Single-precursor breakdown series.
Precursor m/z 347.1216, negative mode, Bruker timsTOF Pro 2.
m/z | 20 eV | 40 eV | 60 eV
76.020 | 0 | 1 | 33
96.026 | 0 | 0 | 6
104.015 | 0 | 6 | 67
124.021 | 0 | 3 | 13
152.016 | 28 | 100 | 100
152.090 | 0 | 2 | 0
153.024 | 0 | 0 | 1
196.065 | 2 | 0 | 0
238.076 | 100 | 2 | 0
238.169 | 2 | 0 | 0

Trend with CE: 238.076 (C11H11FN2O3-) dominant early, 152.016 (C7H3FNO2-) dominant late.
1. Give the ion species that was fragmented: [M-H]-
2. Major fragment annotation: 238.076 C11H11FN2O3-; 152.016 C7H3FNO2-; 124.021 C6H3FNO-; 76.020 C5H2N-
3. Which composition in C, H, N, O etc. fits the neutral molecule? C18H18F2N2O3
4. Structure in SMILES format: c1(NC(=O)CN(C)C(C)=O)ccc(OCc2cccc(F)c2)c(F)c1
